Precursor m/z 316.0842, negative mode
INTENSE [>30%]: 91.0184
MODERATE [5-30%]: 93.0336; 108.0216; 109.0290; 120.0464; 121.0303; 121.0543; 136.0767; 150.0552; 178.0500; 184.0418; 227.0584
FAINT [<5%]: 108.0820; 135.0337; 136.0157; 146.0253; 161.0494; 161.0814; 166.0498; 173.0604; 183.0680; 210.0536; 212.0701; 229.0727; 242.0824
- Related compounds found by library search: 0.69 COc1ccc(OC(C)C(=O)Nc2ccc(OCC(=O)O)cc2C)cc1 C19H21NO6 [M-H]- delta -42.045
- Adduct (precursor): [M-H]-
- Anyone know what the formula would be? C16H15NO6
- Parent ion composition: C16H14NO6-
- Which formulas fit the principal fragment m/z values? 121.0543 C7H7NO-; 108.0216 C6H4O2-; 91.0184 C6H3O-
- Connectivity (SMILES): Cc1oc(CN(C)C(=O)c2cccc3c2OCO3)cc1C(=O)O
- Instrument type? Bruker timsTOF Pro 2
- Collision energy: 40 eV
- CCS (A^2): 185.9
